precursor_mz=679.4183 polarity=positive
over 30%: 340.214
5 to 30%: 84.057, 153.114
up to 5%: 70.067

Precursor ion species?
[2M+H]+
What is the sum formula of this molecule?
C19H25N5O
Substructure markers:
70.067 = pyrrolinium (proline/pyrrolidine immonium)
Enter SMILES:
Cn1cnnc1C1CCCN1C(=O)NCCC1Cc2ccccc2C1
Which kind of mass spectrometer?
Bruker timsTOF Pro 2
Energy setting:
20/40/60 eV combined
Collision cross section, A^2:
252.3
